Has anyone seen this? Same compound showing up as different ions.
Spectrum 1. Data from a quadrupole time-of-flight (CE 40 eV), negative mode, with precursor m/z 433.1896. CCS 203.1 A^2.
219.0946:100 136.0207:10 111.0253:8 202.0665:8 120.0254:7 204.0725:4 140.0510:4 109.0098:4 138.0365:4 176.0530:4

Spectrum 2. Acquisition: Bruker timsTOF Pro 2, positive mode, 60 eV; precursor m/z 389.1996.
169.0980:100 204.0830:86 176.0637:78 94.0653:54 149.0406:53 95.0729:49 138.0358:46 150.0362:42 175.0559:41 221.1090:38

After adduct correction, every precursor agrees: 388.1914 from 433.1896 as [M+HCOO]-, 388.1923 from 389.1996 as [M+H]+.
1. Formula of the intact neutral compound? C20H25FN4O3
2. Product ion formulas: from the [M+H]+ precursor, 204.0830 C12H11FNO+, 150.0362 C8H5FNO+, 149.0406 C9H6FO+, 138.0358 C7H5FNO+, 94.0653 C6H8N+
3. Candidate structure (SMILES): CN1CCC(CNC(=O)N2CCC(c3noc4cc(F)ccc34)CC2)CC1=O
